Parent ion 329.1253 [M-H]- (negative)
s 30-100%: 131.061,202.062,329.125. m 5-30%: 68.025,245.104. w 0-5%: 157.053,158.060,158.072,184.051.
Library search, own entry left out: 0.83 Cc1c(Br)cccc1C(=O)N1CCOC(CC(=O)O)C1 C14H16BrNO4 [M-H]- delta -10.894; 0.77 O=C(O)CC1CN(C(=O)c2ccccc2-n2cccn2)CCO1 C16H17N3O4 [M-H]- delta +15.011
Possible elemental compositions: C16H18N4O4 (-0.7 ppm), C16H26O3S2 (+0.7 ppm), C10H27N4O2PS2 (+3.9 ppm), C12H26O8S (-6.9 ppm); 54 CHNOPSFCl formulas within 10 ppm
Predicted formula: C16H18N4O4
Top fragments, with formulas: 245.104 C12H13N4O2-; 184.051 C10H6N3O-; 68.025 C2H2N3-
Suggested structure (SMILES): c1(C(=O)N2CCOC(CC(=O)O)C2)ccccc1Cn1cncn1
MS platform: Bruker timsTOF Pro 2
Collision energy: 20/40/60 eV combined
Collision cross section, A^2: 190.3
